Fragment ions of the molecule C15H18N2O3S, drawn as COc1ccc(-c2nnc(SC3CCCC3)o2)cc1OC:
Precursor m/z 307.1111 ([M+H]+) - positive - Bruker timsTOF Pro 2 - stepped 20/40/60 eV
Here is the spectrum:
```text
(239.0489, 100) (C10H11N2O3S+)
(165.0554, 76)
(307.1113, 27) (C15H19N2O3S+)
(163.0633, 17)
(137.0604, 13) (C8H9O2+)
(77.0388, 13) (C6H5+)
(181.0740, 13)
(196.0430, 8)
(122.0368, 7) (C7H6O2+)
(94.0420, 6) (C6H6O+)
(148.0403, 6)
(194.0276, 5)
```
CCS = 175.9
